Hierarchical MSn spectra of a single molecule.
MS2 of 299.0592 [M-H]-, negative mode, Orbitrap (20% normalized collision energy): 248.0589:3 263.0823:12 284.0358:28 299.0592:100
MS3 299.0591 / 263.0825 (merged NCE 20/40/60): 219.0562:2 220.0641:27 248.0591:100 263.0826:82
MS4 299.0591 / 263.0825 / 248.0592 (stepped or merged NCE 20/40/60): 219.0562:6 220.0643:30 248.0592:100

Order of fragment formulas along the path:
C16H12ClN2O2-, minus ClH gives C16H11N2O2-, minus CH3 gives C15H8N2O2-
{"formula": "C16H13ClN2O2", "name": "N-(2-chlorophenyl)-5-methoxy-1H-indole-2-carboxamide", "smiles": "c1cccc(NC(=O)c2cc3cc(OC)ccc3[nH]2)c1Cl"}
